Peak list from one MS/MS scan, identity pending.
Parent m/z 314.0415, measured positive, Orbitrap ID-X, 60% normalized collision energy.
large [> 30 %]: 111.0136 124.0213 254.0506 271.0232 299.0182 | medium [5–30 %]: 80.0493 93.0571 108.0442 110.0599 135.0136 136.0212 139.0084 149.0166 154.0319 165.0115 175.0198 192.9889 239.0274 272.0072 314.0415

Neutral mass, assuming [M+H]+: 314.0415 - 1.0073 = 313.0342 Da.
5 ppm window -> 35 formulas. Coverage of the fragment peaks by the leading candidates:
C15H11N3OS2 -0.4 ppm, 100%
C9H10F3N3O4S -0.6 ppm, 100%
C14H13ClFNO2S +0.9 ppm, 100%
Equal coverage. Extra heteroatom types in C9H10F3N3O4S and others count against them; C15H11N3OS2 stands (-0.4 ppm, RDBE 12).
Observed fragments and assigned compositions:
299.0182 C14H9N3OS2+, loss of a methyl radical (CH3)
165.0115 C7H5N2OS+, loss of C8H7NS
149.0166 C7H5N2S+, loss of C8H7NOS
136.0212 C7H6NS+, loss of C8H6N2OS
135.0136 C7H5NS+, loss of C8H7N2OS
124.0213 C6H6NS+, loss of C9H6N2OS
Verdict: COc1ccc2nc(Nc3nc4ccccc4s3)sc2c1 (formula C15H11N3OS2).
Assign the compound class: Organoheterocyclic compounds > Benzothiazoles
